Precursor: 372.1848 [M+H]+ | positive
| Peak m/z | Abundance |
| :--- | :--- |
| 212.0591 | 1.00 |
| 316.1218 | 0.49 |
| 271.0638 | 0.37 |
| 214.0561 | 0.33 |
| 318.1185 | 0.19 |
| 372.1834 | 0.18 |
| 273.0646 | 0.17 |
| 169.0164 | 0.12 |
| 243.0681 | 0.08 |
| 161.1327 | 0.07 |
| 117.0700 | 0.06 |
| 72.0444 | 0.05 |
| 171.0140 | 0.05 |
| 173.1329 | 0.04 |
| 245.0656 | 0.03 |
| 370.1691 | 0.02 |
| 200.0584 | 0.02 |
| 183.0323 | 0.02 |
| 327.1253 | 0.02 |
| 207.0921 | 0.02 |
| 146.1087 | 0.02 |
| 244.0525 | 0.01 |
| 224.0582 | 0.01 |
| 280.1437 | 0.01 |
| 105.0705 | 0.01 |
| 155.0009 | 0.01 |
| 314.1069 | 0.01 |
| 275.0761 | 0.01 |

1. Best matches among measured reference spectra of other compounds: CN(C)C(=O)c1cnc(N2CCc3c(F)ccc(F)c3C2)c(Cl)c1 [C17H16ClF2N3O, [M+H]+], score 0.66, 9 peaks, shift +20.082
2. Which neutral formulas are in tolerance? C16H23F2N5O3 (+1.7 ppm), C21H26ClN3O (+2.9 ppm), C11H23F6N5O2 (+5.2 ppm), C14H31FN3O3PS (-8.8 ppm); 55 CHNOPSFCl formulas within 10 ppm
3. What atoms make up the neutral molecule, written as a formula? C21H26ClN3O
4. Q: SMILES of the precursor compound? CN(C)C(=O)c1cnc(N2CCc3ccc(C(C)(C)C)cc3C2)c(Cl)c1
5. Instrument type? Bruker timsTOF Pro 2
6. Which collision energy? 40 eV
7. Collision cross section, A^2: 198.4
